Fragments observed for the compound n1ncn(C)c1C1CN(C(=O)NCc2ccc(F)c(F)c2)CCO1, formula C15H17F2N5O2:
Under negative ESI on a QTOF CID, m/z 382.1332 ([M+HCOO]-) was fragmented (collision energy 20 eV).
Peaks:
below 5%: m/z 337.1222
5-30%: m/z 84.0458 [C4H6NO-]	124.0514 [C5H6N3O-]
above 30% of base peak: m/z 167.0939 [C7H11N4O-]	336.1290 [C15H16F2N5O2-]
Ion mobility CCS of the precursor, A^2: 185.2
